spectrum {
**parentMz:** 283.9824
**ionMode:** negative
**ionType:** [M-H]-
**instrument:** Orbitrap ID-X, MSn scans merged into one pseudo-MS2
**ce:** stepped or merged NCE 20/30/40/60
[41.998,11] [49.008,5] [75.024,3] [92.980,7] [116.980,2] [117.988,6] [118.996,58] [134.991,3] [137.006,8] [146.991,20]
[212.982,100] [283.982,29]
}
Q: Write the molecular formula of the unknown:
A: C11H5F2NO4S
Q: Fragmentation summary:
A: 212.982 C9H3F2O2S-; 146.991 C8H3OS-; 118.996 C7H3S-; 117.988 C7H2S-; 41.998 CNO-
Q: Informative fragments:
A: 41.998 = cyanate
Q: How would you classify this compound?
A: Organoheterocyclic compounds / Benzodioxoles
Q: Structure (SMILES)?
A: O=C1NC(=O)C(=Cc2ccc3c(c2)OC(F)(F)O3)S1
